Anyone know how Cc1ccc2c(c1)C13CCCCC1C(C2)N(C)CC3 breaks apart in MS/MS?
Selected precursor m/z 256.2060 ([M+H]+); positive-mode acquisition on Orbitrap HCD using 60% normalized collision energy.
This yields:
mz 44.0494 abund 15 [C2H6N+], mz 67.0541 abund 2 [C5H7+], mz 81.0697 abund 3 [C6H9+], mz 91.0541 abund 2 [C7H7+]
mz 105.0697 abund 5 [C8H9+], mz 128.0619 abund 4 [C10H8+], mz 129.0698 abund 3 [C10H9+], mz 131.0854 abund 32 [C10H11+]
mz 142.0776 abund 3 [C11H10+], mz 143.0854 abund 20 [C11H11+], mz 155.0854 abund 100 [C12H11+], mz 157.1010 abund 9 [C12H13+]
mz 169.1010 abund 2 [C13H13+], mz 183.1167 abund 2 [C14H15+], mz 197.1323 abund 20 [C15H17+], mz 199.1479 abund 3 [C15H19+]
mz 256.2058 abund 3 [C18H26N+]
